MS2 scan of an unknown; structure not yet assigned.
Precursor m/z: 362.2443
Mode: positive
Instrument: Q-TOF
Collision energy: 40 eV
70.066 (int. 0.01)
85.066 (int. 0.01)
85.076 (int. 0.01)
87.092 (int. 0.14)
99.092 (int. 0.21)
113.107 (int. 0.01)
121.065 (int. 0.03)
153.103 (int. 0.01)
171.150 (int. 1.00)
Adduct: [M+H]+
Formula: C20H31N3O3
Name: N-[1-(3-methoxyphenyl)propan-2-yl]-4-(oxan-4-yl)piperazine-1-carboxamide
Smiles: COc1cccc(CC(C)NC(=O)N2CCN(C3CCOCC3)CC2)c1
